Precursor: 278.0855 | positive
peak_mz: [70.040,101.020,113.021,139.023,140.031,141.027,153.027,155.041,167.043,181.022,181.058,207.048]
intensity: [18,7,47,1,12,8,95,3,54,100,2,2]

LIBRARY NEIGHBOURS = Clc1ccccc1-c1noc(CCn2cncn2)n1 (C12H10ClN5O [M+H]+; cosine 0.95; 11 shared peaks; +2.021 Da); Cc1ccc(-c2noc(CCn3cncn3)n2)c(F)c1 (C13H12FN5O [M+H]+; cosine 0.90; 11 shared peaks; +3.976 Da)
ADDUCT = [M+H]+
FORMULA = C12H9F2N5O
NAME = 3-(3,4-difluorophenyl)-5-[2-(1H-1,2,4-triazol-1-yl)ethyl]-1,2,4-oxadiazole
SMILES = C(Cn1cncn1)c1nc(-c2ccc(F)c(F)c2)no1
INSTRUMENT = Bruker timsTOF Pro 2
COLLISION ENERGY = 40 eV
CCS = 165.9
